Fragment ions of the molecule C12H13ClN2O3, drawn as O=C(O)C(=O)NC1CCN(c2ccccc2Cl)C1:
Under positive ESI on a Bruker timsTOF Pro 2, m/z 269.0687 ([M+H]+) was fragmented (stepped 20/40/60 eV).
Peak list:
abundant: [111.000 [C6H4Cl+]	138.011 [C7H5ClN+]	140.027 [C7H7ClN+]	180.059 [C10H11ClN+]	197.085 [C10H14ClN2+]]
less abundant: [77.039 [C6H5+]	117.058 [C8H7N+]	130.066 [C9H8N+]	144.082 [C10H10N+]	178.043 [C10H9ClN+]	225.080 [C11H14ClN2O+]]
low abundance: [75.023 [C6H3+]	143.074 [C10H9N+]	145.089 [C10H11N+]	269.069 [C12H14ClN2O3+]]
CCS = 155.6
